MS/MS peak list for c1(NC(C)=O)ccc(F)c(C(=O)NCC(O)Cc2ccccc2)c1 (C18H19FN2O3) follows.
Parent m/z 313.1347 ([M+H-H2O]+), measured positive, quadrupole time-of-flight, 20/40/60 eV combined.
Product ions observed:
313.1350 392 C18H18FN2O2+
209.0732 30 C10H10FN2O2+
197.0720 28 C9H10FN2O2+
180.0463 999 C9H7FNO2+
152.0509 51 C8H7FNO+
138.0358 67 C7H5FNO+
117.0700 522 C9H9+
115.0543 265 C9H7+
111.0238 80
110.0401 267 C6H5FN+
91.0540 110 C7H7+
83.0288 133
CCS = 169.5
